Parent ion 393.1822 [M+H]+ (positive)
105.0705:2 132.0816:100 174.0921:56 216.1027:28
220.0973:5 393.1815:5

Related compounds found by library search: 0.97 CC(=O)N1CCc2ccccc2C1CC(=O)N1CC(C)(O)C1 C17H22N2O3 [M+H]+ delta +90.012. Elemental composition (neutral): C23H24N2O4. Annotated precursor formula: C23H25N2O4+. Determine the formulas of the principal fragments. 220.0973 C12H14NO3+, 216.1027 C13H14NO2+, 174.0921 C11H12NO+, 132.0816 C9H10N+. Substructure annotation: carboxylic acid; amide; benzene ring. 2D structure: O=C(O)c1cccc2c1CCN(C(=O)CC1c3ccccc3CCN1C(C)=O)C2. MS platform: Bruker timsTOF Pro 2. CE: stepped 20/40/60 eV. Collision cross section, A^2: 195.7.
